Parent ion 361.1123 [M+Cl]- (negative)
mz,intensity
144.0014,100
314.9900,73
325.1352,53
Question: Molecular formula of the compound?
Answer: C19H19FN2O2
Question: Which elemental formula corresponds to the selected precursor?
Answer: C19H19ClFN2O2-
Question: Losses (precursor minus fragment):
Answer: ClH (hydrogen chloride) to 325.1352
Question: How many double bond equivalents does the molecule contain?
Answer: 11
Question: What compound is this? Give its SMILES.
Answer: O=C(Nc1ccc(CC(=O)N2CCCC2)cc1)c1cccc(F)c1
Question: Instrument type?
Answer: Orbitrap ID-X
Question: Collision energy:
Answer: NCE 15/20/60 merged
